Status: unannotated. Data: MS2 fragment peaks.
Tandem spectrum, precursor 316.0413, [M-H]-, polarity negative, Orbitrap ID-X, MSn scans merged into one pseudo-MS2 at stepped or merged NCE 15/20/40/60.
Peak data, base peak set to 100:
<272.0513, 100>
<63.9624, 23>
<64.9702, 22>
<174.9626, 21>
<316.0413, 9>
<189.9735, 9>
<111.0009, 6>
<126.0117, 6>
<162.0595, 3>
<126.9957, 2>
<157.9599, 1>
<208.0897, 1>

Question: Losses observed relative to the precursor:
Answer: CO2 (carbon dioxide) to 272.0513
Question: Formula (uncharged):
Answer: C13H16ClNO4S
Question: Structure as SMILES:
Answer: C1CCCN(S(=O)(=O)c2ccc(Cl)cc2)C1CC(=O)O
